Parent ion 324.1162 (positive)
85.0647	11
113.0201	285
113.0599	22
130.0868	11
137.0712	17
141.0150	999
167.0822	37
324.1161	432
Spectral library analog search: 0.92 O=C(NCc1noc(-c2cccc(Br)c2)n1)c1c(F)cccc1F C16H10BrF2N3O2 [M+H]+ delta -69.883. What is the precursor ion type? [M+H]+. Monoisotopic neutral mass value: 323.1081. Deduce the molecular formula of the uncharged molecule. C15H15F2N3O3. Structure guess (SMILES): O=C(NCc1nnc(C2CCCOC2)o1)c1cccc(F)c1F. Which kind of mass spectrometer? Bruker timsTOF Pro 2. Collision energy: stepped 20/40/60 eV. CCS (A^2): 172.9.
